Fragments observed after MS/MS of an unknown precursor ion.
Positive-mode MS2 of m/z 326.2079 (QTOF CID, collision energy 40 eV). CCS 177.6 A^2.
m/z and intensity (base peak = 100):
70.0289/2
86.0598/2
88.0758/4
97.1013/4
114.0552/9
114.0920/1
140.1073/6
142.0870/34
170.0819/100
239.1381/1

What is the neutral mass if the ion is [M+H]+? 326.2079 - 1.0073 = 325.2006 Da.
Of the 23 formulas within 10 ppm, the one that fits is C16H27N3O4 (+1.4 ppm, RDBE 5).
Can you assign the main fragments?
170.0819 C8H12NO3+, loss of C8H16N2O
142.0870 C7H12NO2+, loss of C9H16N2O2
140.1073 C8H14NO+, loss of C8H14N2O3
114.0552 C5H8NO2+, loss of C11H20N2O2
97.1013 C7H13+, loss of C9H15N3O4
88.0758 C4H10NO+, loss of C12H18N2O3
Fragment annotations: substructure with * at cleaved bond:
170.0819 *C(=O)CCC(=O)N1CCOCC1
142.0870 *CCC(=O)N1CCOCC1
140.1073 *C1C(=O)NCC1(CC)CC
114.0552 *C(=O)N1CCOCC1
ID: CCC1(CC)CNC(=O)C1NC(=O)CCC(=O)N1CCOCC1  FORMULA: C16H27N3O4
